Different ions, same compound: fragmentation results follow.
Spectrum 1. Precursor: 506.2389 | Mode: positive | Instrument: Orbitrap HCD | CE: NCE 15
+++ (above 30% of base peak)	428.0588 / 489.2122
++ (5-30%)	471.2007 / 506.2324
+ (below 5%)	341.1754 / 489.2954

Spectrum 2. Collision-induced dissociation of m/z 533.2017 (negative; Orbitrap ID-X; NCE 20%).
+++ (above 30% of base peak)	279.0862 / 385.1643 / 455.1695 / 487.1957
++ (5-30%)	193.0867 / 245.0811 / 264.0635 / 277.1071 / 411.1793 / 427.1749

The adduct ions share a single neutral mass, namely 488.2051 from 506.2389 as [M+NH4]+; 488.2035 from 533.2017 as [M+HCOO]-.
- Which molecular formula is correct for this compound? C26H32O9
- What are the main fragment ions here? from the [M+HCOO]- precursor, 487.1957 C26H31O9-; 455.1695 C25H27O8-; 427.1749 C24H27O7-; 385.1643 C22H25O6-; 279.0862 C14H15O6-
- Structural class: Steroids and steroid derivatives / Steroid lactones
- Proposed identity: Terretonin
- Which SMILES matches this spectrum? C=C1CC2(O)C3(C)CCC(=O)C(C)(C)C3=C(O)C(=O)C2(C)C2C(=O)OC(C)(C(=O)OC)C(=O)C12C
